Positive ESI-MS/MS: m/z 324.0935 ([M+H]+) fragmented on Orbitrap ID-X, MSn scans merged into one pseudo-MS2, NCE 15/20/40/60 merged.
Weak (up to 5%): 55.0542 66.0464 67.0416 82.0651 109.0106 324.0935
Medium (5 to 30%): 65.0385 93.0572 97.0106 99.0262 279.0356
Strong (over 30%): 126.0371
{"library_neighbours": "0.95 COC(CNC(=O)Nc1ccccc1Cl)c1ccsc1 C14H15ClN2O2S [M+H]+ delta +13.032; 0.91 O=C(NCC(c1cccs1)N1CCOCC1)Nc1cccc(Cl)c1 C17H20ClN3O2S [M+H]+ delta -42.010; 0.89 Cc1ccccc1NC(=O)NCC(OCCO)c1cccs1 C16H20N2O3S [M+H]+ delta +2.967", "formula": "C15H18ClN3OS", "smiles": "CN(C)C(CNC(=O)Nc1ccc(Cl)cc1)c1cccs1"}
